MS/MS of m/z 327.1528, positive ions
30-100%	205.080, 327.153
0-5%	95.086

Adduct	[M+H]+
Candidate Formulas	C19H22N2OS (+0.7 ppm), C15H25ClF2O3 (-1.5 ppm), C16H23FN2O2S (-2.8 ppm), C18H27ClOS (-4.9 ppm); 22 CHNOPSFCl formulas within 5 ppm
Formula	C19H22N2OS
Fragments	205.080 C11H13N2S+; 95.086 C7H11+
Smiles	CCc1ccc(-c2csc(NC(=O)C3CC4CCC3C4)n2)cc1
Instrument	Orbitrap ID-X
Collision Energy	20% (normalized)
